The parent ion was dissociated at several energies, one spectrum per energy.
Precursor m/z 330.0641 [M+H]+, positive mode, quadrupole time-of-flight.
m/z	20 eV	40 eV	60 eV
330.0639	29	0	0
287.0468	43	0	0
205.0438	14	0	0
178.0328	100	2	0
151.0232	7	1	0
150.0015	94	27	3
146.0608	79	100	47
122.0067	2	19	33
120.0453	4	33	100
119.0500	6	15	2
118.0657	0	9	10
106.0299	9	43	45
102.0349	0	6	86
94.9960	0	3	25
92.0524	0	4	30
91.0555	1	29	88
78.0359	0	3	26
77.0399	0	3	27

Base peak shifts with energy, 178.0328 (C9H8NOS+) first, then 120.0453 (C7H6NO+) at the top of the ramp.
- Formula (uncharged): C12H10F3N5OS
- Structure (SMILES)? N#Cc1ccccc1OCCSc1nnnn1CC(F)(F)F
